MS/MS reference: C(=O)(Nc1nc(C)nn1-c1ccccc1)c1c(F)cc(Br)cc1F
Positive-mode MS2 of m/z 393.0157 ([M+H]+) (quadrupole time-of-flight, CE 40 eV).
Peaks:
large [30-100%] at m/z 218.9261 [C7H2BrF2O+].
medium [5-30%] at m/z 393.0159 [C16H12BrF2N4O+], 375.0065 [C16H10BrF2N4+], 176.0828.
small [0-5%] at m/z 296.0882 [C16H10F2N4+], 201.0778 [C10H9N4O+].
